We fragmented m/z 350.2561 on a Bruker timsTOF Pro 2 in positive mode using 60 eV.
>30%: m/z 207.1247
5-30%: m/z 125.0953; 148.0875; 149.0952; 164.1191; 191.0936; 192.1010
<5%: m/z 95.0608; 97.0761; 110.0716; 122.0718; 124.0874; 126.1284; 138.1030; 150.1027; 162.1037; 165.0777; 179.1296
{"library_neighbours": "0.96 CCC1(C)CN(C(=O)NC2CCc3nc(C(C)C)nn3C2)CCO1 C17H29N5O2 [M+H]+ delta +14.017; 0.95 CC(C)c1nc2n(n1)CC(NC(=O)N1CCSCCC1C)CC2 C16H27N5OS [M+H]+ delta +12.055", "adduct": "[M+H]+", "candidate_formulas": "C15H32FN5O3 (-0.3 ppm), C16H36N3O3P (-1.7 ppm), C18H31N5O2 (+3.0 ppm); 10 CHNOPSFCl formulas within 10 ppm", "formula": "C18H31N5O2", "fragments": "207.1247 C10H15N4O+; 192.1010 C11H14NO2+; 191.0936 C9H11N4O+; 164.1191 C9H14N3+; 148.0875 C8H10N3+; 138.1030 C7H12N3+; 125.0953 C8H13O+; 122.0718 C6H8N3+", "rdbe": "6", "smiles": "CC(C)c1nc2n(n1)CC(NC(=O)N1CC(C)(C)OC(C)(C)C1)CC2"}
